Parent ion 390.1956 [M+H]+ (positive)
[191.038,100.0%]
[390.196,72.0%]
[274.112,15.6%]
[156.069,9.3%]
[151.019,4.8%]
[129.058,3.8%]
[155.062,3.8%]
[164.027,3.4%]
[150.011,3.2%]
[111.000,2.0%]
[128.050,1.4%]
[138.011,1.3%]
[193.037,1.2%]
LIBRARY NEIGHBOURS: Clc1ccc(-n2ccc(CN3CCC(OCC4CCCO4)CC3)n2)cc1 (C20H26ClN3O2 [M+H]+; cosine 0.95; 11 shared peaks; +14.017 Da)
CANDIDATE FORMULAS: C13H33Cl2N7S (-3.1 ppm), C21H28ClN3O2 (+3.4 ppm), C13H32ClN5O4S (+5.1 ppm), C13H29F2N5O4S (-6.4 ppm), C15H27N5O7 (-7.0 ppm); 79 CHNOPSFCl formulas within 10 ppm
FORMULA: C21H28ClN3O2
RDBE: 9
SMILES: Clc1ccc(-n2ccc(CN3CCC(OCC4CCCCO4)CC3)n2)cc1
INSTRUMENT: Bruker timsTOF Pro 2
COLLISION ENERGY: stepped 20/40/60 eV
